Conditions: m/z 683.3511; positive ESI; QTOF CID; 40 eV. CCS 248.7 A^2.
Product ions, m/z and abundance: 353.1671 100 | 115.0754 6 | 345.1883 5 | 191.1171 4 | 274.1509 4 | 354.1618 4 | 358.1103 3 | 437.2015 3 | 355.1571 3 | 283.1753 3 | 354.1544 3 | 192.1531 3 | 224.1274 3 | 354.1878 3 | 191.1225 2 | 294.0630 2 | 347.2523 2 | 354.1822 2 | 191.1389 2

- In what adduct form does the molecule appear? [2M+Na]+
- Neutral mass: 330.1804
- Empirical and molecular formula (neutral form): C16H22N6O2
- Which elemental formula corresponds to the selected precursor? C32H44N12NaO4+
- Fragmentation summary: 191.1171 C11H15N2O+
- Detected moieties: urea, pyridine, morpholine, pyrazole
- Report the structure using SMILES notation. O=C(NCc1ccc(N2CCOC(C)C2)nc1)NCc1cc[nH]n1
